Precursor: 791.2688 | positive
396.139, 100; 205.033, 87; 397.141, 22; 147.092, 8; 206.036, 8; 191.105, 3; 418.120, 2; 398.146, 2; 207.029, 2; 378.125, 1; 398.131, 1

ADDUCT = [2M+H]+
FORMULA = C21H21N3O3S
PRECURSOR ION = C42H43N6O6S2+
RDBE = 13
GROUPS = amide, lactam, methoxy, benzene ring, pyridine, thiophene
SMILES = COc1ccc2sc(C(=O)NC3CCCN(c4cccnc4)C3=O)c(C)c2c1
INSTRUMENT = Bruker timsTOF Pro 2
COLLISION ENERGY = 60 eV
CCS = 275.8
